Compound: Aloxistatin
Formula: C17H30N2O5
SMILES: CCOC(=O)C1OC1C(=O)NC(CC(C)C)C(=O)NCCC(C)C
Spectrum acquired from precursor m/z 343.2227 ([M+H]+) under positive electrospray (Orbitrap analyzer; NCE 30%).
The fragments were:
1) 88.1117 = 1.00 C5H14N+
2) 86.0961 = 0.36 C5H12N+
3) 228.1235 = 0.30 C11H18NO4+
4) 117.0544 = 0.18 C5H9O3+
5) 71.0852 = 0.11 C5H11+
6) 89.0230 = 0.08 C3H5O3+
7) 69.0696 = 0.04 C5H9+
8) 71.0125 = 0.03 C3H3O2+
9) 160.0603 = 0.03 C6H10NO4+
10) 172.0967 = 0.03 C8H14NO3+
11) 43.0541 = 0.03 C3H7+
12) 200.1283 = 0.02 C10H18NO3+
